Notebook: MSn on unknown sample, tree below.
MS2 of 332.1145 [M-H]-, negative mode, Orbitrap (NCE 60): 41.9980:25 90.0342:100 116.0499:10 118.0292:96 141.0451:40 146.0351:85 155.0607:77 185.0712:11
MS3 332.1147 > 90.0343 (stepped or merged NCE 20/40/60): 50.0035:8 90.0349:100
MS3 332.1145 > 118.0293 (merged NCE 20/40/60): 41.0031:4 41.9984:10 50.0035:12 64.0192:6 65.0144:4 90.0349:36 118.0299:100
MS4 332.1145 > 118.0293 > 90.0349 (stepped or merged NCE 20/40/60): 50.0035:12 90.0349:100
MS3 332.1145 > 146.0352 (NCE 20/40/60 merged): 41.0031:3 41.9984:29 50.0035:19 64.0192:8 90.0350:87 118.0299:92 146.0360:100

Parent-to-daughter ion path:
C18H14N5O2- -(C11H10N2O)-> C7H4N3O-
Suggest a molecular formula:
C18H15N5O2
2D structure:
O=C(NCCn1nnc2ccccc2c1=O)c1c[nH]c2ccccc12
